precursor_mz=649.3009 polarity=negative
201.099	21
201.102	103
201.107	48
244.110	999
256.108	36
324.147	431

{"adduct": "[2M-H]-", "formula": "C17H19N5O2", "fragments": "324.147 C17H18N5O2-, 244.110 C13H14N3O2-, 201.102 C12H13N2O-", "smiles": "O=C(NCc1cc[nH]n1)c1ccc2c(c1)[nH]c(=O)n2C1CCCC1", "instrument": "Bruker timsTOF Pro 2", "collision_energy": "60 eV", "ccs": "252.2"}
